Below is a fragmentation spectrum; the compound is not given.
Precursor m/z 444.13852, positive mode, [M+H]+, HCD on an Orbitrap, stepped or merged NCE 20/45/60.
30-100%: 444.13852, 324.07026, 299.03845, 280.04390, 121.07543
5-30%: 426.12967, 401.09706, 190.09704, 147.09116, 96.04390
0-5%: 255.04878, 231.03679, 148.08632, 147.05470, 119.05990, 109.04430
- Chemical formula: C20H16F3N7O2
- Write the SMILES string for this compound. O=C(c1nc2nc(-c3ccco3)cc(C(F)(F)F)n2n1)N1CCN(c2ccccn2)CC1
- Which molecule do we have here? 1-[5-(FURAN-2-YL)-7-(TRIFLUOROMETHYL)-[1,2,4]TRIAZOLO[1,5-A]PYRIMIDINE-2-CARBONYL]-4-(PYRIDIN-2-YL)PIPERAZINE
